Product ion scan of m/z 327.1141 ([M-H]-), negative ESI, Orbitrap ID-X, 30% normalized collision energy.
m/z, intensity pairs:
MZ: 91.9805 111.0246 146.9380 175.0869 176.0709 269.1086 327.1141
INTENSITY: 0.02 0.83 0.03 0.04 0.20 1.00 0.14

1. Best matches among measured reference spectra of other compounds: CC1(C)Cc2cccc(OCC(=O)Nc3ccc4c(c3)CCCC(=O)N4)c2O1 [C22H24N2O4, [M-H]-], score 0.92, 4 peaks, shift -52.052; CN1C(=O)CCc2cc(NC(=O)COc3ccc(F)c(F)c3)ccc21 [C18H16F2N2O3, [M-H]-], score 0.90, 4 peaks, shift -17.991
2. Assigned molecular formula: C18H17FN2O3
3. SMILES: CN1C(=O)CCc2cc(NC(=O)COc3ccc(F)cc3)ccc21
